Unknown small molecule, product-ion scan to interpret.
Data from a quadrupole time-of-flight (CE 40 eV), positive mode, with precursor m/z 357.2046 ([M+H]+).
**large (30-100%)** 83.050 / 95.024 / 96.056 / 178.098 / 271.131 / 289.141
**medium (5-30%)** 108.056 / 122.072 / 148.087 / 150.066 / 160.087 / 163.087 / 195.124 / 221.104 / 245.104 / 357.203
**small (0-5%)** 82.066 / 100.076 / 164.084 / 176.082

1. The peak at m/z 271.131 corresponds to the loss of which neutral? C5H10O
2. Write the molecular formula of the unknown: C18H24N6O2
3. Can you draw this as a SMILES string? c1(C(=O)NC2CCOCC2Nc2ccncn2)ccnn1C1CCCC1
4. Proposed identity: 1-cyclopentyl-N-[(3S,4S)-3-[(pyrimidin-4-yl)amino]oxan-4-yl]-1H-pyrazole-5-carboxamide
